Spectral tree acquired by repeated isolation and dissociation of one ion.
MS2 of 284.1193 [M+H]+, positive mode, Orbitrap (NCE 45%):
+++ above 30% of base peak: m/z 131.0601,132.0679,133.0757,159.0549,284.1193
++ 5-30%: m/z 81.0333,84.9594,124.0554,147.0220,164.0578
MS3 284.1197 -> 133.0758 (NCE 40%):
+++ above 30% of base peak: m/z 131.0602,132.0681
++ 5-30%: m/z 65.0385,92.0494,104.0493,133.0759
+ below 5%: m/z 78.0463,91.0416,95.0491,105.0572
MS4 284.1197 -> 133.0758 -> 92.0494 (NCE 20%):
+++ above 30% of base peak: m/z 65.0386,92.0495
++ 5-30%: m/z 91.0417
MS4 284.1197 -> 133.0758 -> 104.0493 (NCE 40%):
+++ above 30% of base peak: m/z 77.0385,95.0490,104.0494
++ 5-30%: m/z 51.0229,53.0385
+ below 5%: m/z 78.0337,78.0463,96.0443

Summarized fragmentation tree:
C16H15FN3O+ -(C8H6FNO)-> C8H9N2+ -(C2H3N)-> C6H6N+
C16H15FN3O+ -(C8H6FNO)-> C8H9N2+ -(CH3N)-> C7H6N+
FORMULA: C16H14FN3O
SMILES: Cc1ccc(F)cc1NC(=O)c1ccc2c(c1)ncn2C
